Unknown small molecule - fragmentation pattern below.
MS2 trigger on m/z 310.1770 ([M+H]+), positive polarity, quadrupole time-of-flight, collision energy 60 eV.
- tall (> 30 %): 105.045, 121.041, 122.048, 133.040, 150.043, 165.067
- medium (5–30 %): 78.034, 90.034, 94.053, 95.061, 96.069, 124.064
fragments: 165.067 C8H9N2O2+, 150.043 C7H6N2O2+, 133.040 C7H5N2O+, 122.048 C6H6N2O+, 105.045 C6H5N2+
formula: C15H23N3O4
smiles: CCOC1CC(O)(CNC(=O)Nc2ccc(OC)nc2C)C1
